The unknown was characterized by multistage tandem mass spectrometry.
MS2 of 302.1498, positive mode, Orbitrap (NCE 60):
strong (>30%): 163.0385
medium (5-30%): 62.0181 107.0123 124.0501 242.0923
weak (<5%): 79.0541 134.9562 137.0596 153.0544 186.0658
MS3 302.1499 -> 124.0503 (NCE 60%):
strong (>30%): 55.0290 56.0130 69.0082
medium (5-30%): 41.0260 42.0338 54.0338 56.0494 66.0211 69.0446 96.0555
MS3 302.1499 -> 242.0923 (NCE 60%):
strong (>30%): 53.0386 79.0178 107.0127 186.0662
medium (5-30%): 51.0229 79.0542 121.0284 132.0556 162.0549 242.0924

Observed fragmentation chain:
C16H20N3O3+ -(C11H14O2)-> C5H6N3O+
C16H20N3O3+ -(C3H8O)-> C13H12N3O2+
Selected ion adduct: [M+H]+. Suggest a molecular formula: C16H19N3O3. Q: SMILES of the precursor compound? Cc1cc(NC(=O)c2ccc3c(c2)OCCO3)n(C(C)C)n1.
